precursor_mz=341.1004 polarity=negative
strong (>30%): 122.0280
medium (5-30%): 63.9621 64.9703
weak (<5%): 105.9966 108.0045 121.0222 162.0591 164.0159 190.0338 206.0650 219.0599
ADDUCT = [M-H]-
CANDIDATE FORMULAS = C15H22N2O3S2 (+1.4 ppm), C20H19FO2S (-3.8 ppm), C15H17ClF2N4O (+5.2 ppm), C11H18N8OS2 (+9.3 ppm), C17H18ClF3N2 (-9.9 ppm); 85 CHNOPSFCl formulas within 10 ppm
FORMULA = C15H22N2O3S2
PRECURSOR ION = C15H21N2O3S2-
FRAGMENTS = 122.0280 C3H8NO2S-; 105.9966 C2H4NO2S-; 64.9703 HO2S-; 63.9621 O2S-
SMILES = CSc1ccc(C(=O)N2CCC(S(=O)(=O)NC(C)C)C2)cc1
NAME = 1-[4-(methylsulfanyl)benzoyl]-N-(propan-2-yl)pyrrolidine-3-sulfonamide
INSTRUMENT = Bruker timsTOF Pro 2
COLLISION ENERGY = 40 eV
CCS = 183.8
